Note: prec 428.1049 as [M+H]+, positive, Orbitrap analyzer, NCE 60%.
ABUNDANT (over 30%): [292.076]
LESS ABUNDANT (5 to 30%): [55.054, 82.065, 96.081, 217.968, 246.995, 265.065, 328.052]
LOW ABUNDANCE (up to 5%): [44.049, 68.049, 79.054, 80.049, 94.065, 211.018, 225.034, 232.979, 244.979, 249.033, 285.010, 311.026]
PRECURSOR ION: C18H21Cl2FN5O2+
FORMULA: C18H20Cl2FN5O2
RDBE: 10
GROUPS: aniline nitrogen; carbamate; pyridine; piperazine; pyrrolidine; pyrimidine; aryl fluoride
SMILES: n1c(Cl)nc2c(F)c(Cl)ncc2c1N1CC2CCC(C1)N2C(=O)OC(C)(C)C
NAME: TERT-BUTYL 3-(2,7-DICHLORO-8-FLUOROPYRIDO[4,3-D]PYRIMIDIN-4-YL)-3,8-DIAZABICYCLO[3.2.1]OCTANE-8-CARBOXYLATE
